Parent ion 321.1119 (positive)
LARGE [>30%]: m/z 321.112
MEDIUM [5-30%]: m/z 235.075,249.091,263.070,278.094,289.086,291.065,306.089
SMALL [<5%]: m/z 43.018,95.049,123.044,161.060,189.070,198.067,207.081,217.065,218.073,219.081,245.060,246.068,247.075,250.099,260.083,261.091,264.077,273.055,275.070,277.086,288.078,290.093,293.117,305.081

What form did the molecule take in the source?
[M+H-H2O]+
Molecular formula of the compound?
C20H18O5
Product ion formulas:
306.089 C19H14O4+; 291.065 C18H11O4+; 289.086 C19H13O3+; 278.094 C18H14O3+; 264.077 C17H12O3+; 263.070 C17H11O3+; 249.091 C17H13O2+; 245.060 C17H9O2+
Please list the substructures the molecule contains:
alcohol, methoxy, benzene ring, furan
Structure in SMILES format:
COc1ccc2oc(C(O)c3c(C)oc4ccc(OC)cc34)cc2c1
Instrument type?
Orbitrap ID-X
CE:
stepped or merged NCE 20/45/60
